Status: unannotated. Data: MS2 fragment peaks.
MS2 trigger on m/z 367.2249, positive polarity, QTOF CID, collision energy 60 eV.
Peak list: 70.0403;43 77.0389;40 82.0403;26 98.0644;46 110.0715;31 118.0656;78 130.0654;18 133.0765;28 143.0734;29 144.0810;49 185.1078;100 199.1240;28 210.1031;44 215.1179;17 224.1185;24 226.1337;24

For [M+H]+ the neutral molecule weighs 367.2249 - 1.0073 = 366.2176.
10 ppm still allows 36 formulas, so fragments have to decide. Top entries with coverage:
C17H27FN6O2 -0.9 ppm, 78%
C20H26N6O +2.2 ppm, 93%
C18H31N4O2P -2.3 ppm, 78%
C20H31FN2OS +9.6 ppm, 82%
C20H26N6O was retained as the molecular formula: +2.2 ppm, RDBE 11, best fragment agreement.
Consistent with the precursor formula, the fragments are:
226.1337 C14H16N3+, loss of C6H11N3O
210.1031 C13H12N3+, loss of C7H15N3O
199.1240 C13H15N2+, loss of C7H12N4O
185.1078 C12H13N2+, loss of C8H14N4O
133.0765 C8H9N2+, loss of C12H18N4O
110.0715 C5H8N3+, loss of C15H19N3O
82.0403 C3H4N3+, loss of C17H23N3O
77.0389 C6H5+, loss of C14H22N6O; phenyl
70.0403 C2H4N3+, loss of C18H23N3O
Interpreted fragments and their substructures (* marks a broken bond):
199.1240 *CC(*)c1c(C)nn(-c2ccccc2)c1C
185.1078 *C(*)c1c(C)nn(-c2ccccc2)c1C
110.0715 *Cc1ncnn1CC
77.0389 *c1ccccc1
The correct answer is 3-(3,5-dimethyl-1-phenyl-1H-pyrazol-4-yl)-4-[(1-ethyl-1H-1,2,4-triazol-5-yl)methyl]morpholine, C20H26N6O, SMILES CCn1ncnc1CN1CCOCC1c1c(C)nn(-c2ccccc2)c1C.
